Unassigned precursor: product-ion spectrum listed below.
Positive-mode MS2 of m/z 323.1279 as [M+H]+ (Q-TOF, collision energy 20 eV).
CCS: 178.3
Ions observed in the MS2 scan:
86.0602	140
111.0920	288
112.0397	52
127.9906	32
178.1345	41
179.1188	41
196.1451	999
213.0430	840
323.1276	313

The [M+H]+ assignment implies a neutral mass of 323.1279 - 1.0073 = 322.1206 Da.
Candidate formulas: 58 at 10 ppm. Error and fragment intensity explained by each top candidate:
C10H16F2N6O4 +1.6 ppm, 100%
C13H18N6O2S -1.8 ppm, 100%
C15H19ClN4O2 +3.0 ppm, 100%
C10H20Cl2N8 +5.7 ppm, 100%
Both C15H19ClN4O2 and C10H20Cl2N8 account for the product ions equally. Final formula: C15H19ClN4O2 (+3.0 ppm, RDBE 8).
Going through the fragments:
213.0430 C9H10ClN2O2+, loss of C6H10N2
196.1451 C10H18N3O+, loss of C5H2ClNO
179.1188 C10H15N2O+, loss of C5H5ClN2O
178.1345 C10H16N3+, loss of C5H4ClNO2
127.9906 C5H3ClNO+, loss of C10H17N3O
112.0397 C5H6NO2+, loss of C10H14ClN3
111.0920 C6H11N2+, loss of C9H9ClN2O2
86.0602 C4H8NO+, loss of C11H12ClN3O
Output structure Cc1nn(C)c(C)c1C1OCCC1NC(=O)c1cc(Cl)c[nH]1, formula C15H19ClN4O2.
